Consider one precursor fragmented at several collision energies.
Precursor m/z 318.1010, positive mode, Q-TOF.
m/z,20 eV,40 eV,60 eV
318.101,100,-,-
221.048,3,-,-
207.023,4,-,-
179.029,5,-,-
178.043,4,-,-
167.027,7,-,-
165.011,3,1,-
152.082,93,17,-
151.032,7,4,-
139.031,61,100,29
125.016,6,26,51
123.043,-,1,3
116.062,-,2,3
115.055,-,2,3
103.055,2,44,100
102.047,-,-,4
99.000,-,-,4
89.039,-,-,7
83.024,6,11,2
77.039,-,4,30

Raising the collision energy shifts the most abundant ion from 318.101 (C16H17ClN3O2+) to 103.055 (C8H7+).
How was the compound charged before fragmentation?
[M+H]+
Annotated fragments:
152.082 C7H10N3O+, 139.031 C8H8Cl+, 125.016 C7H6Cl+, 103.055 C8H7+, 83.024 C3H3N2O+, 77.039 C6H5+
What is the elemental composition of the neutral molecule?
C16H16ClN3O2
Annotated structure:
CCCc1nc(-c2noc(CCc3cccc(Cl)c3)n2)co1
